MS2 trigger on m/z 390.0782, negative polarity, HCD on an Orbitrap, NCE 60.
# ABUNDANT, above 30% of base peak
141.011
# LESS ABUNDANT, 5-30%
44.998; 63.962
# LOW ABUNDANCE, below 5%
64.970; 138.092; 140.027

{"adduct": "[M+HCOO]-", "formula": "C15H20ClNO4S", "smiles": "Cc1ccc(Cl)c(OC(C)C(=O)NC2CCS(=O)(=O)CC2)c1"}
